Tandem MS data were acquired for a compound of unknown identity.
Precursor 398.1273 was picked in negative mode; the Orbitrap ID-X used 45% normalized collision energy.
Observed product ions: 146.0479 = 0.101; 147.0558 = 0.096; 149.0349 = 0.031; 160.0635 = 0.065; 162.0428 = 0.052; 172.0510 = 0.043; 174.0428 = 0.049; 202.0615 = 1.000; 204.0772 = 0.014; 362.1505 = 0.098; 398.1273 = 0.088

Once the [M-H]- adduct is accounted for, M = 398.1273 + 1.0073 = 399.1346 Da.
Formula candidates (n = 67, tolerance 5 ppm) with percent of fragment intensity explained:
C21H22ClN3O3 -1.0 ppm, 100%
C16H23Cl2N7O +1.2 ppm, 100%
C15H23ClN7O2P +1.6 ppm, 100%
C14H22ClN9OS -2.7 ppm, 100%
C14H19ClFN9O2 +2.9 ppm, 100%
Same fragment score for C21H22ClN3O3 and C16H23Cl2N7O; reported formula C21H22ClN3O3 (error -1.0 ppm, RDBE 12).
Major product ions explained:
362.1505 C21H20N3O3-, loss of hydrogen chloride (ClH)
202.0615 C10H8N3O2-, loss of C11H13ClO
172.0510 C9H6N3O-, loss of C12H15ClO2
147.0558 C8H7N2O-, loss of C13H14ClNO2
Fragment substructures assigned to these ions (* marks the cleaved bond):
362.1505 *c1ccccc1C1(CNC(=O)c2ccc3[nH]c(=O)n(C)c3c2)CCOCC1
202.0615 *CNC(=O)c1ccc2[nH]c(=O)n(C)c2c1
147.0558 *c1ccc2[nH]c(=O)n(C)c2c1
Spectrum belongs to N-{[4-(2-chlorophenyl)oxan-4-yl]methyl}-3-methyl-2-oxo-2,3-dihydro-1H-1,3-benzodiazole-5-carboxamide (C21H22ClN3O3); structure given as Cn1c(=O)[nH]c2ccc(C(=O)NCC3(c4ccccc4Cl)CCOCC3)cc21.
